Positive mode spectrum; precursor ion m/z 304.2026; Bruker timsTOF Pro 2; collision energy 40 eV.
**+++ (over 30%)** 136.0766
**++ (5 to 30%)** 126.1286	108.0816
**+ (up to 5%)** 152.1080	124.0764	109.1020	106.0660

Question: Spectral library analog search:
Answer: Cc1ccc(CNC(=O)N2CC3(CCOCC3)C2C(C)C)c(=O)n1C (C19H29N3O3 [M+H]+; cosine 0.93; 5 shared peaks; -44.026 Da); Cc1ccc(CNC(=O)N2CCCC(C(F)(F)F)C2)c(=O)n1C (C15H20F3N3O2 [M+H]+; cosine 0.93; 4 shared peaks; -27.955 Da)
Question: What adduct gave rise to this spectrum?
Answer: [M+H]+
Question: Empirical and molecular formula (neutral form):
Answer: C17H25N3O2
Question: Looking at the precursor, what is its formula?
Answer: C17H26N3O2+
Question: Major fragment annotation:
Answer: 136.0766 C8H10NO+, 126.1286 C8H16N+, 109.1020 C8H13+, 108.0816 C7H10N+
Question: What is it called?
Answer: N-[(1,6-dimethyl-2-oxo-1,2-dihydropyridin-3-yl)methyl]-3-azabicyclo[3.3.1]nonane-3-carboxamide
Question: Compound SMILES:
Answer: Cc1ccc(CNC(=O)N2CC3CCCC(C3)C2)c(=O)n1C
